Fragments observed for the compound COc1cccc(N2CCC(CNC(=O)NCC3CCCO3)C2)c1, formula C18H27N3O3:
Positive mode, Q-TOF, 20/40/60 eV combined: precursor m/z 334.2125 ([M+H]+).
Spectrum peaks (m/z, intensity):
102.092 76 C5H12NO+
136.076 121 C8H10NO+
162.092 41 C10H12NO+
175.100 36 C11H13NO+
188.108 168 C12H14NO+
190.118 149
233.129 999 C13H17N2O2+
334.213 102 C18H28N3O3+
CCS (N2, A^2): 182.9
